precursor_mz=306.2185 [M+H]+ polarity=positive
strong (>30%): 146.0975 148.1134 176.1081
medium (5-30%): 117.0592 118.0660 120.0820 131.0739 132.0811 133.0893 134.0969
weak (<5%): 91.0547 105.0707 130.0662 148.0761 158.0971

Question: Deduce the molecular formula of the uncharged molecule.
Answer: C17H27N3O2
Question: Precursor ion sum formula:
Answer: C17H28N3O2+
Question: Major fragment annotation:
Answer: 176.1081 C11H14NO+; 148.1134 C10H14N+; 146.0975 C10H12N+; 120.0820 C8H10N+; 118.0660 C8H8N+
Question: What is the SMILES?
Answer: CN1CCOC(CNCc2ccccc2N2CCOCC2)C1
Question: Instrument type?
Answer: Bruker timsTOF Pro 2
Question: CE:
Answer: 40 eV
Question: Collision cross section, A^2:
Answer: 172.0
